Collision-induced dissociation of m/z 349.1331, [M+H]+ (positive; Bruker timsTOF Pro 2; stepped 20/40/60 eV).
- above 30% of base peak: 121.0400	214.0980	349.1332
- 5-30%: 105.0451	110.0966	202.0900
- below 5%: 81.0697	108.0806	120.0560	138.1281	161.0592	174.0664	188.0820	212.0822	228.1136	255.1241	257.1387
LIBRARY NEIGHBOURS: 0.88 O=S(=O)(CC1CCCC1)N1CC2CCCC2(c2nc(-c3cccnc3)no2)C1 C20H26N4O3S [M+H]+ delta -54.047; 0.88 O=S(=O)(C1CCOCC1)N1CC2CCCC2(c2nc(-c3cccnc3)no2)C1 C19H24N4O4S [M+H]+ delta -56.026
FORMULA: C16H20N4O3S
RDBE: 9
GROUPS: sulfonamide; pyridine; pyrrolidine
SMILES: CCS(=O)(=O)N1CC2CCCC2(c2nc(-c3cccnc3)no2)C1
NAME: 3-{5-[(3aS,6aS)-2-(ethanesulfonyl)-octahydrocyclopenta[c]pyrrol-3a-yl]-1,2,4-oxadiazol-3-yl}pyridine
